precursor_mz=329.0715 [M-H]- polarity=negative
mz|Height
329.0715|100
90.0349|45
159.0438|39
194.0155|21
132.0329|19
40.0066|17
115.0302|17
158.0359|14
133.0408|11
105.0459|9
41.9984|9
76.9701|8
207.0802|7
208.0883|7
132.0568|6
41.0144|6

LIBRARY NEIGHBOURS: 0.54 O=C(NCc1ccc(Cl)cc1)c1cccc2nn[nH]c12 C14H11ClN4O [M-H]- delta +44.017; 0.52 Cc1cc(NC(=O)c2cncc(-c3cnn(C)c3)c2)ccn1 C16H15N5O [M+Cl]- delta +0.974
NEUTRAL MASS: 330.0787
FORMULA: C15H14N4O3S
SMILES: c1cncc(Cc2noc(-c3ccc(NS(C)(=O)=O)cc3)n2)c1
INSTRUMENT: Orbitrap ID-X, MSn scans merged into one pseudo-MS2
COLLISION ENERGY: stepped or merged NCE 20/40/45/60
